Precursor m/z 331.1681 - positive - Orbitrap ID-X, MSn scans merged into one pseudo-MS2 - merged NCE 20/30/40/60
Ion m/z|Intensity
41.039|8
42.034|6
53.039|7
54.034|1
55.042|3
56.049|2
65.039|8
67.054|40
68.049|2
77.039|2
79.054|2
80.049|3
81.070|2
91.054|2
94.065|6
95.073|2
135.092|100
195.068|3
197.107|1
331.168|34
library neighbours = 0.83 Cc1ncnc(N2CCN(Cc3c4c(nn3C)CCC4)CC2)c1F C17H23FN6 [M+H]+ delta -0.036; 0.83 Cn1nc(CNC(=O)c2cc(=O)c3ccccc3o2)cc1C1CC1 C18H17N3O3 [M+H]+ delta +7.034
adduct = [M+H]+
neutral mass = 330.1611
candidate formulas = C14H28ClFO5 (-0.3 ppm), C18H23ClN4 (-0.9 ppm), C12H24F2N2O6 (+1.8 ppm); 24 CHNOPSFCl formulas within 5 ppm
formula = C18H23ClN4
fragments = 195.068 C10H12ClN2+, 135.092 C8H11N2+, 67.054 C5H7+, 65.039 C5H5+, 55.042 C3H5N+, 53.039 C4H5+, 42.034 C2H4N+, 41.039 C3H5+
smiles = Cn1nc2c(c1CN1CCN(c3ccccc3Cl)CC1)CCC2
